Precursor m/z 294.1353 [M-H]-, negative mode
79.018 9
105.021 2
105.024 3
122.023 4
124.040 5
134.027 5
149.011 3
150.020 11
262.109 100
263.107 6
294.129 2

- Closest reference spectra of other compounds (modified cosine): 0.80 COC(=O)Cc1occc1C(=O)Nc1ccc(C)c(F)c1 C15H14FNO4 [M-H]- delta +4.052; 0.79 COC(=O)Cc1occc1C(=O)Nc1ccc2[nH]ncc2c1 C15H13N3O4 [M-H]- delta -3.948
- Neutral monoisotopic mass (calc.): 295.1420
- Anyone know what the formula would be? C15H21NO5
- Major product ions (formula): 262.109 C14H16NO4-; 150.020 C7H4NO3-; 149.011 C7H3NO3-; 134.027 C7H4NO2-; 124.040 C6H6NO2-; 79.018 C5H3O-
- Compound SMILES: COC(=O)Cc1occc1C(=O)NC1CCCCC1CO
- MS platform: Bruker timsTOF Pro 2
- Energy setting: stepped 20/40/60 eV
- CCS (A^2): 166.2
